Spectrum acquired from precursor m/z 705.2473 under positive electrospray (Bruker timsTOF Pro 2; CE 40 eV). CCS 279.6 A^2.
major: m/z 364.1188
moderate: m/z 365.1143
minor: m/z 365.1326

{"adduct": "[2M+Na]+", "formula": "C17H16FN5O2", "precursor_ion": "C34H32F2N10NaO4+", "rdbe": "12"}
